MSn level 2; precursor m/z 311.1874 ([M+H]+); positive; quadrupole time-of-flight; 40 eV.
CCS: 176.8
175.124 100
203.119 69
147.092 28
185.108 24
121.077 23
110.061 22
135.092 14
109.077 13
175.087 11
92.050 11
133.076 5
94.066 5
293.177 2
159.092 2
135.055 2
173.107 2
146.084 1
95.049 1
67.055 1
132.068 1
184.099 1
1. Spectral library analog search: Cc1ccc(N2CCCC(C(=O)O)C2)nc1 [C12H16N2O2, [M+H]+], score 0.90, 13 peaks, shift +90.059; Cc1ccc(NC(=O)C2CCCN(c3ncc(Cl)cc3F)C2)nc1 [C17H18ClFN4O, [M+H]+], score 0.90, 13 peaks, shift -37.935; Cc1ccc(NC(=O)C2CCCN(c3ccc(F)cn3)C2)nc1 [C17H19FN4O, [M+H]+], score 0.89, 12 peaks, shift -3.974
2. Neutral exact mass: 310.1794
3. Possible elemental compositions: C15H23FN4O2 (-1.2 ppm), C10H24ClFN8 (+1.5 ppm), C18H22N4O (+2.5 ppm), C13H28FN2O3P (-6.6 ppm), C17H26O5 (+6.8 ppm); 23 CHNOPSFCl formulas within 10 ppm
4. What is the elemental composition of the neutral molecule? C18H22N4O
5. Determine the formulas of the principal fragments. 203.119 C12H15N2O+, 185.108 C12H13N2+, 175.124 C11H15N2+, 147.092 C9H11N2+, 135.092 C8H11N2+, 121.077 C7H9N2+, 110.061 C6H8NO+, 109.077 C6H9N2+
6. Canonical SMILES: Cc1ccc(NC(=O)C2CCCN(c3cc(C)ccn3)C2)nc1
7. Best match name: 1-(4-methylpyridin-2-yl)-N-(5-methylpyridin-2-yl)piperidine-3-carboxamide
